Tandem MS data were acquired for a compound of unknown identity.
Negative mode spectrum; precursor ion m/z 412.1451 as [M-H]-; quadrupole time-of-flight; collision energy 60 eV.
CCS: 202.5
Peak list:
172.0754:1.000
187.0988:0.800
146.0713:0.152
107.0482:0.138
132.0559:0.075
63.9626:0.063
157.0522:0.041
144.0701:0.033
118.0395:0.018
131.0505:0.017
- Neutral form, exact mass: 413.1522
- Which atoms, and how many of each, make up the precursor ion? C20H22N5O3S-
- Which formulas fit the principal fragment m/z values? 187.0988 C10H11N4-; 146.0713 C8H8N3-; 132.0559 C7H6N3-; 63.9626 O2S-
- Interpret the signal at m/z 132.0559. C7H6N3-
- The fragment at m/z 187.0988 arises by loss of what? C10H11NO3S
- Best-fit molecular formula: C20H23N5O3S
- Unsaturation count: 12
- Key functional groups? urea, benzene ring, pyridine, pyrazole
- Top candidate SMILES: Cc1cc(C)n(-c2ccc(NC(=O)NCCS(=O)(=O)Cc3ccccc3)cn2)n1
- Common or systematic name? 3-[6-(3,5-dimethyl-1H-pyrazol-1-yl)pyridin-3-yl]-1-(2-phenylmethanesulfonylethyl)urea
